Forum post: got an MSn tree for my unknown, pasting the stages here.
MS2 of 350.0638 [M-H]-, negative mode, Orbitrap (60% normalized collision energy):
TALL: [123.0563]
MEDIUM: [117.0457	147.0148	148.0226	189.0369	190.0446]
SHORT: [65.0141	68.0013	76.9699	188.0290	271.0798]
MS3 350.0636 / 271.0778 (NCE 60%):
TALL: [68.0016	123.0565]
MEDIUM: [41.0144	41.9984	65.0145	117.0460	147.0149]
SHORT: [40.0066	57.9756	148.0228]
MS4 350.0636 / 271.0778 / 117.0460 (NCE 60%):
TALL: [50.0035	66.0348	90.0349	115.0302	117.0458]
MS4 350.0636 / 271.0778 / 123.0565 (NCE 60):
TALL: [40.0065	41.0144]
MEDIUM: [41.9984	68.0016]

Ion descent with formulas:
C15H16N3O3S2-, minus CH3O2S gives C14H13N3OS-
Elemental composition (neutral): C15H17N3O3S2
Propose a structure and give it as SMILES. C=CCCC(=O)Nc1nc(-c2ccc(NS(C)(=O)=O)cc2)cs1
